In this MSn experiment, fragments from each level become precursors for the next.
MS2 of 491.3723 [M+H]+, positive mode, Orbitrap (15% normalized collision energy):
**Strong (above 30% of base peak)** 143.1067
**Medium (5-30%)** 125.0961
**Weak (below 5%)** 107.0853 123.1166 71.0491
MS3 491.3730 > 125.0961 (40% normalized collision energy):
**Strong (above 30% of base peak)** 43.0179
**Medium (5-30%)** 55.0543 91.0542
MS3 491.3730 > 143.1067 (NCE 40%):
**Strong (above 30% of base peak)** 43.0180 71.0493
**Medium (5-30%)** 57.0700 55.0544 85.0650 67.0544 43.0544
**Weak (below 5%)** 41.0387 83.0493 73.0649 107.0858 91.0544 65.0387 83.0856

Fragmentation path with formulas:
C30H51O5+ -(C22H38O4)-> C8H13O+
C30H51O5+ -(C22H36O3)-> C8H15O2+
{"formula": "C30H50O5", "class": "Prenol lipids / Terpene glycosides", "smiles": "CC(C)(O)C1CCC(C)(C2C(O)CC3(C)C4CC(O)C5C(C)(C)C(O)CCC56CC46CCC23C)O1", "name": "Cycloastragenol"}
